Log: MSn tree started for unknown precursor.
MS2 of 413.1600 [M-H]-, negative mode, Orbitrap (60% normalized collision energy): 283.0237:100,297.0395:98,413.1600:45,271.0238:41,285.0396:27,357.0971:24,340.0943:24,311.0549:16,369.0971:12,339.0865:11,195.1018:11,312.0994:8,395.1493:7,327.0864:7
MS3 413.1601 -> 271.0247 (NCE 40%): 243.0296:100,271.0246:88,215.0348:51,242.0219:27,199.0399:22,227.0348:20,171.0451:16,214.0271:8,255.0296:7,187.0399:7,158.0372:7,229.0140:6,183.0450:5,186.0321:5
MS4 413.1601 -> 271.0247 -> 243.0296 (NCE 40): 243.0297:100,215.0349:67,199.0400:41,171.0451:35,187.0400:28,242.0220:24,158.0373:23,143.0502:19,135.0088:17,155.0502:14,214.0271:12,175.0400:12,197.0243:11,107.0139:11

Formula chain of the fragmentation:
C23H25O7- -(C9H18O)-> C14H7O6- -(CO)-> C13H7O5-
Best-fit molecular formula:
C23H26O7
Compound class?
Benzopyrans
Putative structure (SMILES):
CC(C)=CCc1c(O)cc2oc3cc(O)c(O)c(CCC(C)(C)O)c3c(=O)c2c1O
Proper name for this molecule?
Garcinone C
Source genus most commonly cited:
Garcinia
